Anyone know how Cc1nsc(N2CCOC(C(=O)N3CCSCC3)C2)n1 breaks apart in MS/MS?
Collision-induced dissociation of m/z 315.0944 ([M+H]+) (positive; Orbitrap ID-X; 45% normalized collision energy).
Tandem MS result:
# mz	Int. (%)	Ion
184.0536	100	C7H10N3OS+
116.0161	11	C4H6NOS+
84.0440	8	C4H6NO+
315.0946	7	C12H19N4O2S2+
130.0318	7	C5H8NOS+
143.0270	6	C5H7N2OS+
104.0524	6	C4H10NS+
101.0164	6	C3H5N2S+
85.0518	4
142.0431	4	C5H8N3S+
44.0493	3	C2H6N+
115.0320	2
88.0212	2	C3H6NS+
